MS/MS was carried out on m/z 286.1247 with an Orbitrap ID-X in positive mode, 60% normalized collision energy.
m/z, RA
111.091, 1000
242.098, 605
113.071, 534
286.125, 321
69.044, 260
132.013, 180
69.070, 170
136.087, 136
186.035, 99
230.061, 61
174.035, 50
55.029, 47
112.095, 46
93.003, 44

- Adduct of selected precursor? [M+H-2H2O]+
- Neutral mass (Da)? 321.1376
- Elemental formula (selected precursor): C17H17FNO2+
- Annotate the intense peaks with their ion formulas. 242.098 C15H13FNO+, 230.061 C13H9FNO2+, 186.035 C11H5FNO+, 174.035 C10H5FNO+, 69.070 C5H9+
- m/z 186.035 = C11H5FNO+
- How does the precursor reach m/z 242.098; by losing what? C2H4O
- Suggest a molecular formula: C17H20FNO4
- RDBE: 8
- What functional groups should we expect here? ester, amide, methoxy, benzene ring, piperidine, aryl fluoride
- Inferred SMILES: COC(=O)C1CC12CCN(C(=O)COc1ccc(F)cc1)CC2
